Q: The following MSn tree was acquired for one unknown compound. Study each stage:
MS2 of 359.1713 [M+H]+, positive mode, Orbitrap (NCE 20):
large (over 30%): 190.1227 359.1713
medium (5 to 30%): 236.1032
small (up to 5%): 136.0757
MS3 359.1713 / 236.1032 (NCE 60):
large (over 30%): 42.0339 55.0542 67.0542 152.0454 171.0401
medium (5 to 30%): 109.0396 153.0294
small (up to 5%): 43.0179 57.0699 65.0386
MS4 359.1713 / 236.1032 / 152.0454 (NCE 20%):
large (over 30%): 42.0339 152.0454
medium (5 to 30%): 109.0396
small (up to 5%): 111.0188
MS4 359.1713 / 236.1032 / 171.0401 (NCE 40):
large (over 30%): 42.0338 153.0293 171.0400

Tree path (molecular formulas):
C18H23N4O4+, minus C7H9NO gives C11H14N3O3+, minus C5H8O gives C6H6N3O2+
Which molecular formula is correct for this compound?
C18H22N4O4
Please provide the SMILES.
N(C(=O)c1cn(C)c(=O)[nH]c1=O)C1CCN(c2ccccc2OC)CC1
